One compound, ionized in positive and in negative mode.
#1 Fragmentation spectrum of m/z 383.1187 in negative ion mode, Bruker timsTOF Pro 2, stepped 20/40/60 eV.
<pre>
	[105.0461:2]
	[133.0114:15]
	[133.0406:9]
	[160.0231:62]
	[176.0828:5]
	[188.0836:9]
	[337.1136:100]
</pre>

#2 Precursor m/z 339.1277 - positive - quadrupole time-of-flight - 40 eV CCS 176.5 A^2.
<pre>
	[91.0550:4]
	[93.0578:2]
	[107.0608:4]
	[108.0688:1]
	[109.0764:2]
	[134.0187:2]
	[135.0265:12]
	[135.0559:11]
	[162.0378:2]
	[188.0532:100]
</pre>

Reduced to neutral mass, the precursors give 338.1205 from 383.1187 as [M+HCOO]-; 338.1204 from 339.1277 as [M+H]+.
FORMULA	C18H18N4OS
FRAGMENTS	from the [M+H]+ precursor, 188.0532 C11H10NS+, 135.0559 C7H7N2O+, 107.0608 C6H7N2+
SMILES	CC(NC(=O)NCc1ccncc1)c1nc(-c2ccccc2)cs1
